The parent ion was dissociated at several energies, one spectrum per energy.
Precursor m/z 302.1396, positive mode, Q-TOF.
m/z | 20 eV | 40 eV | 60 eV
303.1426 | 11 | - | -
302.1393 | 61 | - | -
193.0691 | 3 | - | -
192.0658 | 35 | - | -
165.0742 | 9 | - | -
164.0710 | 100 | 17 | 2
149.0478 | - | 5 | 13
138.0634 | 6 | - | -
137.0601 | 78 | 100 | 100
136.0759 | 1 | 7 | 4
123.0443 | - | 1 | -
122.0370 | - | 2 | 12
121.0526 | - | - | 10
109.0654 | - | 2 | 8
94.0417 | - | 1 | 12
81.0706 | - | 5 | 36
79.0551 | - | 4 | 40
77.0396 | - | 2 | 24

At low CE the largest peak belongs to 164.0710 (C9H10NO2+); by high CE, 137.0601 (C8H9O2+) is largest.
{"adduct": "[M+H]+", "formula": "C17H19NO4", "smiles": "CCc1oc(C(=O)N2CCOc3ccc(OC)cc32)cc1C"}
